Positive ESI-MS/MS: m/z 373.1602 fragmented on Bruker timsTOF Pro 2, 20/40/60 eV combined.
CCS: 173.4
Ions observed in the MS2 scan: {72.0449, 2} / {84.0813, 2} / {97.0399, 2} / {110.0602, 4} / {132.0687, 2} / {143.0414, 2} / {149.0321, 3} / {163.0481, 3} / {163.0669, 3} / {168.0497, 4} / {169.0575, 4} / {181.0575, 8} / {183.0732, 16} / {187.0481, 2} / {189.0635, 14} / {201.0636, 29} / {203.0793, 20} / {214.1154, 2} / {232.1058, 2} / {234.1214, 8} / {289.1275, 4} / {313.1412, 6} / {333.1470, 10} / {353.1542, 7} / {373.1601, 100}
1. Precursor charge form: [M+H]+
2. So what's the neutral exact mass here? 372.1522
3. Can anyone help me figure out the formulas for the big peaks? 333.1470 C15H18FN6O2+; 203.0793 C9H10F3N2+; 201.0636 C9H8F3N2+; 189.0635 C8H8F3N2+; 183.0732 C9H9F2N2+
4. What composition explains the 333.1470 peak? C15H18FN6O2+
5. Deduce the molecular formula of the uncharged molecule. C15H19F3N6O2
6. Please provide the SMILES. Cc1nc(CNC(=O)N(C)CC2CCc3nc(C(F)(F)F)cn3C2)no1
